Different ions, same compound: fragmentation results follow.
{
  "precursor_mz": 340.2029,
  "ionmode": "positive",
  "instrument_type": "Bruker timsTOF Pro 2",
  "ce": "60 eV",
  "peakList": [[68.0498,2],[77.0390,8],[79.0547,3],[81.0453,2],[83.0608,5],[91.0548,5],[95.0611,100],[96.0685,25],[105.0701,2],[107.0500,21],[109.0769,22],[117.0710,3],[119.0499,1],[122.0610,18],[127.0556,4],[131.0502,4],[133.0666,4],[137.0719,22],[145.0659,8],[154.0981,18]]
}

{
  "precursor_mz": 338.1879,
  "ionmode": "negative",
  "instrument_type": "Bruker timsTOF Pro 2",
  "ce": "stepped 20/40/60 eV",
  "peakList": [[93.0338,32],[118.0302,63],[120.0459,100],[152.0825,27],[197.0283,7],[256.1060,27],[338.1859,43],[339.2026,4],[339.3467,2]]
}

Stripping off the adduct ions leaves 339.1956 from 340.2029 as [M+H]+, 339.1952 from 338.1879 as [M-H]-.
1. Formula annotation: C20H25N3O2
2. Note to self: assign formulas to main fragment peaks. from the [M-H]- precursor, 152.0825 C7H10N3O-; 120.0459 C7H6NO-; 118.0302 C7H4NO-; 93.0338 C6H5O-
3. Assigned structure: Cn1cncc1CCC(=O)NC1CC2(CCCC2)Oc2ccccc21
